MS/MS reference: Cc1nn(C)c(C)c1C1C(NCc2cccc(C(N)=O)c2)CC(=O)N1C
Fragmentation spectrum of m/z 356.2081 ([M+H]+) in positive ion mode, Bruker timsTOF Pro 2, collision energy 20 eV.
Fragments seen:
111.0918 3
222.1481 16
229.0975 2
246.1246 40
299.1883 2
308.1406 8
325.1666 30
339.1826 8
356.2091 100
CCS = 178.7
